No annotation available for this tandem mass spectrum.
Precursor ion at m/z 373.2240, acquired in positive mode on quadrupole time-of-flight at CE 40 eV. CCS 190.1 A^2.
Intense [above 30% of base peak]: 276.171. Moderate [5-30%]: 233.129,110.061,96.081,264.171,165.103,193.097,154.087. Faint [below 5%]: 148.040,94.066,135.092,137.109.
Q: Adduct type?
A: [M+H]+
Q: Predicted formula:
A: C20H28N4O3
Q: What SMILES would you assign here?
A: Cc1nc(CN2CCC(c3ncc(C(=O)N4CCCCC4)o3)CC2)oc1C
